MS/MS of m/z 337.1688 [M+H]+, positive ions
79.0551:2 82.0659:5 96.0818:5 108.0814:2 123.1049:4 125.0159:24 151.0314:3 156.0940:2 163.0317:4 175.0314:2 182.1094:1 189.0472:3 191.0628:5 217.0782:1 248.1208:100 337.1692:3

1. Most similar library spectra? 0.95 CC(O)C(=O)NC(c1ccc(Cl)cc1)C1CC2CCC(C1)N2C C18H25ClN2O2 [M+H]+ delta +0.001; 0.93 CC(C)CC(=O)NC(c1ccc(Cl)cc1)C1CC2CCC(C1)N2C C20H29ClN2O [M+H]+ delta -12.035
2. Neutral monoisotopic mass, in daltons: 336.1605
3. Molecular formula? C18H25ClN2O2
4. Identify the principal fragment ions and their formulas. 248.1208 C15H19ClN+; 125.0159 C7H6Cl+; 82.0659 C5H8N+
5. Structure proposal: COCC(=O)NC(c1ccc(Cl)cc1)C1CC2CCC(C1)N2C
6. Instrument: Bruker timsTOF Pro 2
7. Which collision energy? 40 eV
8. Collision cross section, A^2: 183.0
